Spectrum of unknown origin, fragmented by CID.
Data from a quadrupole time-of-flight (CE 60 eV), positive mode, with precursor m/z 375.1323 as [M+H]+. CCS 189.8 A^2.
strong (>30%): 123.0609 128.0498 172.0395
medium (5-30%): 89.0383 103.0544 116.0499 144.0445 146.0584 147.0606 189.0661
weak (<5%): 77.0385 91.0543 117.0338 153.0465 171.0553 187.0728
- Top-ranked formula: C20H17F3N2O2
- Please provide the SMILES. [nH]1cc(C(=O)NC(CC(F)(F)F)c2ccc(C)cc2)c2ccccc2c1=O
